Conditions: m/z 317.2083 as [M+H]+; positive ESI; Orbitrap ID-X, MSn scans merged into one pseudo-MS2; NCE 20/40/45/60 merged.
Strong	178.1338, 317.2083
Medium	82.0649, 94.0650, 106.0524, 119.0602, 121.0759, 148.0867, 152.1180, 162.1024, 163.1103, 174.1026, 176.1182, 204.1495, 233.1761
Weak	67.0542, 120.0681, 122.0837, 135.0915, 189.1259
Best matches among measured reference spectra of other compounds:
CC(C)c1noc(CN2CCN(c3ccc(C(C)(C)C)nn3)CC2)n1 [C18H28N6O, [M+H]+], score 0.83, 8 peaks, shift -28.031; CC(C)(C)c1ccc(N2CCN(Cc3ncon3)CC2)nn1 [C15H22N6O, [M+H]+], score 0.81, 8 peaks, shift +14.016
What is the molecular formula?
C16H24N6O
Does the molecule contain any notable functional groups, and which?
tertiary amine; piperazine; pyrimidine
Annotated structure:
CCc1c(C)nc(C)nc1N1CCN(Cc2nnc(C)o2)CC1
